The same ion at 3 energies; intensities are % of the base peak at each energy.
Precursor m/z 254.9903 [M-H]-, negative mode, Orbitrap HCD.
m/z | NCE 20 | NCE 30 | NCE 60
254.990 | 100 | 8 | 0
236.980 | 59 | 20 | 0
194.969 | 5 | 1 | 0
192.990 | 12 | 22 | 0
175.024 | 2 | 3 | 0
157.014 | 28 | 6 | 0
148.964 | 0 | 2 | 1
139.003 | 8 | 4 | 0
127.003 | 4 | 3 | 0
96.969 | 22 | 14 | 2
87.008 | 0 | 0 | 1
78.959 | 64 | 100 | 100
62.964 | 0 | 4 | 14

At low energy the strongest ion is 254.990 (C6H8O9P-), but at high energy 78.959 (O3P-) outgrows it.
{"formula": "C6H9O9P", "class": "Dihydrofurans / Furanones", "smiles": "C1(OP(=O)(O)O)=C(O)C(C(O)CO)OC1=O", "name": "L-Ascorbic acid 2-phosphate"}
